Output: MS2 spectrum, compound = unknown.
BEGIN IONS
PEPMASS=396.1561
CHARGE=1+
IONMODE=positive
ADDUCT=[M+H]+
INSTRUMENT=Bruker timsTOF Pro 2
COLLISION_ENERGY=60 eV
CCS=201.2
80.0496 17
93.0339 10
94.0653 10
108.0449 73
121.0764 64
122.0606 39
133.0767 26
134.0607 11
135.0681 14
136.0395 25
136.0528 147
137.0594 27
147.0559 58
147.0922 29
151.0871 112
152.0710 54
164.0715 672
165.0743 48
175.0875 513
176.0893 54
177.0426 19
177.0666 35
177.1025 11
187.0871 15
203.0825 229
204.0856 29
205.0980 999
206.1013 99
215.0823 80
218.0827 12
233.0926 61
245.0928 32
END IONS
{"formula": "C21H21N3O5", "groups": "amide; lactam; benzene ring; pyridine", "smiles": "O=C(Nc1cnc2c(c1)COCC2)C1CC(=O)N(c2ccc3c(c2)OCCO3)C1"}
